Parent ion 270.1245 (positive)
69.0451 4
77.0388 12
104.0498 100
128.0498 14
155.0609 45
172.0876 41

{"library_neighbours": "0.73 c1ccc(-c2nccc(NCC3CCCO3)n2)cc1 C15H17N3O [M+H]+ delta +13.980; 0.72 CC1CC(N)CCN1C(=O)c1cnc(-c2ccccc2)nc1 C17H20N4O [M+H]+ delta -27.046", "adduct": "[M+H]+", "neutral_mass": "269.1164", "candidate_formulas": "C15H15N3O2 (+3.0 ppm), C14H20ClNO2 (-3.8 ppm), C9H17F2N3O4 (-5.5 ppm); 18 CHNOPSFCl formulas within 10 ppm", "formula": "C15H15N3O2", "diagnostic_ions": "77.0388 = phenyl", "smiles": "O=C(Nc1ccnc(-c2ccccc2)n1)C1CCOC1", "instrument": "Bruker timsTOF Pro 2", "collision_energy": "60 eV", "ccs": "164.3"}
